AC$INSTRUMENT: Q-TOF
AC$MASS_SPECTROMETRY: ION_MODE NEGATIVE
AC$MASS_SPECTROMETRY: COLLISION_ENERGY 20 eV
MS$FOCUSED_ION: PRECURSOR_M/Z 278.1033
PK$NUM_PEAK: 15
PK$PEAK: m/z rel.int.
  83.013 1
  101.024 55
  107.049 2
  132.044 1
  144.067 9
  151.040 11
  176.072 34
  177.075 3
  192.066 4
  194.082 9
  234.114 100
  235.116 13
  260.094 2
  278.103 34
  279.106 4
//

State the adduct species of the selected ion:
[M-H]-
Enter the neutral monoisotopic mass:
279.1107
Give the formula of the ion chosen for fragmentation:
C14H16NO5-
Peak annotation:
234.114 C13H16NO3-, 194.082 C10H12NO3-, 192.066 C10H10NO3-, 176.072 C10H10NO2-, 144.067 C6H10NO3-, 101.024 C4H5O3-
Interpret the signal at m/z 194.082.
C10H12NO3-
What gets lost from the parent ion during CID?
CO2 (carbon dioxide) to 234.114
What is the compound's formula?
C14H17NO5
Count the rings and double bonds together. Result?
7
Substructures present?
carboxylic acid; amide; phenol; benzene ring; morpholine
Translate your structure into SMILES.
c1(O)cc(C)ccc1C(=O)N1CCOCC1CC(=O)O
